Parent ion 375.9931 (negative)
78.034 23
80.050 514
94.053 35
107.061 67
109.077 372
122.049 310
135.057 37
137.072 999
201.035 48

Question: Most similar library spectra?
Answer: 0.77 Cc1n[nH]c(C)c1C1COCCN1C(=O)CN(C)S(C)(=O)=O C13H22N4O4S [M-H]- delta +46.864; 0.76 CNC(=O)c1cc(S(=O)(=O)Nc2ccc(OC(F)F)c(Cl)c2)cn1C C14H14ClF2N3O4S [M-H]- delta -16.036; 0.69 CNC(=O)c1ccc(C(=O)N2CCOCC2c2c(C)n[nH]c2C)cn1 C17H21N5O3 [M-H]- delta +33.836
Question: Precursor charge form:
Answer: [M-H]-
Question: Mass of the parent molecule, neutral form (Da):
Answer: 377.0004
Question: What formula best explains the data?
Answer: C13H13Cl2N3O4S
Question: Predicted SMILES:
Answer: CNC(=O)c1cc(S(=O)(=O)Nc2cc(Cl)c(Cl)cc2O)cn1C
Question: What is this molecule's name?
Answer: 4-[(4,5-dichloro-2-hydroxyphenyl)sulfamoyl]-N,1-dimethyl-1H-pyrrole-2-carboxamide
Question: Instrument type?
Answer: Bruker timsTOF Pro 2
Question: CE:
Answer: 60 eV
Question: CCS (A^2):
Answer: 170.1
